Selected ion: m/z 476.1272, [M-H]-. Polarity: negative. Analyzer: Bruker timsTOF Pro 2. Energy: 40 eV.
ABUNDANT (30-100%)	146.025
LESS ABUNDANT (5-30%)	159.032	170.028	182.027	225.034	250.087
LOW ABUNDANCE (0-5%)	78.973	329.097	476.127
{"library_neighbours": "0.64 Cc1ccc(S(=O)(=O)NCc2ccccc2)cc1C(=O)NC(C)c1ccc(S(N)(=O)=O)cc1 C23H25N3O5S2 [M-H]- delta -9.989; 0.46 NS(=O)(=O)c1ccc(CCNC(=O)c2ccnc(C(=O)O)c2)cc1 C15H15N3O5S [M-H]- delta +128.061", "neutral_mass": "477.1358", "candidate_formulas": "C25H23N3O5S (-2.9 ppm), C22H25Cl2F4N3 (-3.5 ppm), C17H25Cl2F4N5O2 (+4.9 ppm), C18H25FN3O9P (+6.8 ppm), C17H27ClF3N3O5S (+6.9 ppm); 332 CHNOPSFCl formulas within 10 ppm", "formula": "C25H23N3O5S", "precursor_ion": "C25H22N3O5S-", "fragments": "250.087 C16H12NO2-; 225.034 C9H9N2O3S-; 182.027 C8H8NO2S-; 170.028 C7H8NO2S-; 146.025 C8H4NO2-", "groups": "amide; imide; sulfonamide; benzene ring", "smiles": "NS(=O)(=O)c1ccc(CCNC(=O)C(Cc2ccccc2)N2C(=O)c3ccccc3C2=O)cc1"}
